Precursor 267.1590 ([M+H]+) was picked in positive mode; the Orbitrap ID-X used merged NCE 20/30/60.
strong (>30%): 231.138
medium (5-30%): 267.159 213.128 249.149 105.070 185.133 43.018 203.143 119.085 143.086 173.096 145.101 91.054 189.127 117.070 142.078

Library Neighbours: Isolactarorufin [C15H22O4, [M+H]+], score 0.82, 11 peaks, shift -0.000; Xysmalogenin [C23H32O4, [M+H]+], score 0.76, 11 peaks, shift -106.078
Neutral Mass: 266.1518
Formula: C15H22O4
Fragments: 249.149 C15H21O3+, 231.138 C15H19O2+, 213.128 C15H17O+, 203.143 C14H19O+, 185.133 C14H17+, 119.085 C9H11+, 105.070 C8H9+, 43.018 C2H3O+
Neutral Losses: H2O (water) to 249.149; H4O2 (two waters) to 231.138
Rdbe: 5
Class: Prenol lipids / Terpene lactones
Np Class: Terpenoids > Sesquiterpenoids
Name: Zedoalactone c
Smiles: CC1=C2CC3C(CCC3(C)O)C(C)(O)CC2OC1=O
Reported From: Curcuma zedoaria, Curcuma phaeocaulis and 1 more
